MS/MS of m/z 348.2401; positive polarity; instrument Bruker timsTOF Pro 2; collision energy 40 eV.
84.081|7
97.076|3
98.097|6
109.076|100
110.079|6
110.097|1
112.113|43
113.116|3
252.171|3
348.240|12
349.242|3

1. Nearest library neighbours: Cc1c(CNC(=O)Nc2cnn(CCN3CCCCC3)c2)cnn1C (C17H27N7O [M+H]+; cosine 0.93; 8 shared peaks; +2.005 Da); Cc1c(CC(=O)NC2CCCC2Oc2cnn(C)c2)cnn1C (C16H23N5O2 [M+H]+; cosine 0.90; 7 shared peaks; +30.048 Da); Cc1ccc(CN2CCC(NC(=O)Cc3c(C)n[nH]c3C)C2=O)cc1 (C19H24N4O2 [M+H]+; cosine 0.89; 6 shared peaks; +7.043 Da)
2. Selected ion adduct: [M+H]+
3. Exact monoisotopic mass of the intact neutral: 347.2321
4. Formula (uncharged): C18H29N5O2
5. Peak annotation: 252.171 C13H22N3O2+; 112.113 C7H14N+; 109.076 C6H9N2+; 98.097 C6H12N+; 84.081 C5H10N+
6. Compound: N-[(1,5-dimethyl-1H-pyrazol-4-yl)methyl]-1-[(1-ethylpyrrolidin-2-yl)methyl]-5-oxopyrrolidine-3-carboxamide
7. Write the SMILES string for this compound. C1C(=O)N(CC2CCCN2CC)CC1C(=O)NCc1cnn(C)c1C
